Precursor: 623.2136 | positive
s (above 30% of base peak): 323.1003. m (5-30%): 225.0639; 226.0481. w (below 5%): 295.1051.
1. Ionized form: [2M+Na]+
2. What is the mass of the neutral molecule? 300.1110
3. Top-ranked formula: C16H16N2O4
4. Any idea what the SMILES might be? COc1nc(C(=O)NCC2(C(=O)O)CC2)cc2ccccc12
5. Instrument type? Bruker timsTOF Pro 2
6. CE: 60 eV
7. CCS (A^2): 235.0
